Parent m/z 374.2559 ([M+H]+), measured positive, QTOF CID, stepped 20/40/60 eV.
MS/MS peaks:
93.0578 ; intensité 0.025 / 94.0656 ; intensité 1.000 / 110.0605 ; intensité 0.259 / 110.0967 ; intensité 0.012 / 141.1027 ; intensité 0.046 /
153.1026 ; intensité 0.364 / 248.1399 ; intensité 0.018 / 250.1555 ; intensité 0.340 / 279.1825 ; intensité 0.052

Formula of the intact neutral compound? C20H31N5O2. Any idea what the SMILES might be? C(c1nc(C)c(C)o1)N1CCC(CNC(=O)N(C)Cc2cccn2C)CC1.
